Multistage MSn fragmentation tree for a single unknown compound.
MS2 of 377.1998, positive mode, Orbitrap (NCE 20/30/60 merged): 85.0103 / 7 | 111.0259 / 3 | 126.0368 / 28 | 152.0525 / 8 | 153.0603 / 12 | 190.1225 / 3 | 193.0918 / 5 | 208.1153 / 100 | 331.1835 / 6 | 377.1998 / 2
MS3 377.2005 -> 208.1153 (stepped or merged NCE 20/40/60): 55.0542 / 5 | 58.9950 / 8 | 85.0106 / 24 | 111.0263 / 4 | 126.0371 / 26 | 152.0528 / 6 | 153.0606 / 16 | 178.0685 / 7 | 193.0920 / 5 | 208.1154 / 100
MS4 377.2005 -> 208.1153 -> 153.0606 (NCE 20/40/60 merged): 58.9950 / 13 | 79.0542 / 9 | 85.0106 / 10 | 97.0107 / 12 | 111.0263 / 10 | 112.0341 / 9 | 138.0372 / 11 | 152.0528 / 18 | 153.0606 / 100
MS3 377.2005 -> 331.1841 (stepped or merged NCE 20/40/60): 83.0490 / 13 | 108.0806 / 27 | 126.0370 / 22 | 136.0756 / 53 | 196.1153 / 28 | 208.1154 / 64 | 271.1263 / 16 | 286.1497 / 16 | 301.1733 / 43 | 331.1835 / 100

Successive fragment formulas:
C19H29N4O2S+ -(C7H11N3O2)-> C12H18NS+ -(C4H7)-> C8H11NS+
C19H29N4O2S+ -(H2N2O)-> C19H27N2OS+
Adduct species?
[M+H]+
Based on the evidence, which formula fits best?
C19H28N4O2S
Q: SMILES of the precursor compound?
CC1(C)Cc2nc(Cn3cc(C4(O)CCOCC4)nn3)sc2C(C)(C)C1
Assigned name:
4-{1-[(5,5,7,7-tetramethyl-4,5,6,7-tetrahydro-1,3-benzothiazol-2-yl)methyl]-1H-1,2,3-triazol-4-yl}oxan-4-ol
